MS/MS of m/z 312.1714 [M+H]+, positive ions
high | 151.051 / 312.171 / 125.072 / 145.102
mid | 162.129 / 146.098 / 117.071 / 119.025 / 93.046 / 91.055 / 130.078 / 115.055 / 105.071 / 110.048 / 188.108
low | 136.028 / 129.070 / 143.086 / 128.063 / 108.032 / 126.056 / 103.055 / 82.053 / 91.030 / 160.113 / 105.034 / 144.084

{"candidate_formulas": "C18H21N3O2 (+2.4 ppm), C10H25N5O4S (+4.5 ppm), C15H25N3O2S (-8.4 ppm); 24 CHNOPSFCl formulas within 10 ppm", "formula": "C18H21N3O2", "smiles": "COc1cc(NC(=O)N2CCCC2(C)c2ccccc2)ccn1", "name": "N-(2-methoxypyridin-4-yl)-2-methyl-2-phenylpyrrolidine-1-carboxamide", "instrument": "Bruker timsTOF Pro 2", "collision_energy": "20/40/60 eV combined", "ccs": "173.7"}
